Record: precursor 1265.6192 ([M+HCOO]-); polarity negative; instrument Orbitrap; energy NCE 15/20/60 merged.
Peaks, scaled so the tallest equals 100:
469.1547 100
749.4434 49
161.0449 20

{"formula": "C59H96O26", "fragments": "469.1547 C18H29O14-; 161.0449 C6H9O5-", "np_class": "Terpenoids / Triterpenoids / Lupane triterpenoids", "smiles": "C=C(C)C1CCC2(C(=O)OC3OC(COC4OC(CO)C(OC5OC(C)C(O)C(O)C5O)C(O)C4O)C(O)C(O)C3O)CCC3(C)C(CCC4C5(C)CCC(OC6OCC(O)C(O)C6OC6OC(C)C(O)C(O)C6O)C(C)(CO)C5CCC43C)C12", "name": "Anemoside B4"}
